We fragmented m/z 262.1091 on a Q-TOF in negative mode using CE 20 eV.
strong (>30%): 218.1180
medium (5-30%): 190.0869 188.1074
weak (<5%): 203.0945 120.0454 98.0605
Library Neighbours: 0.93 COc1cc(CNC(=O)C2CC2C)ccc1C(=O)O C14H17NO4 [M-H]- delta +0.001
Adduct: [M-H]-
Neutral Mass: 263.1158
Candidate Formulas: C11H18FNO5 (-2.0 ppm), C14H17NO4 (+2.4 ppm), C12H22FNS2 (-5.3 ppm), C9H17F4NO3 (+7.3 ppm); 15 CHNOPSFCl formulas within 10 ppm
Formula: C14H17NO4
Precursor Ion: C14H16NO4-
Smiles: COc1cc(CNC(=O)C2CCC2)ccc1C(=O)O
Name: 4-[(cyclobutylformamido)methyl]-2-methoxybenzoic acid
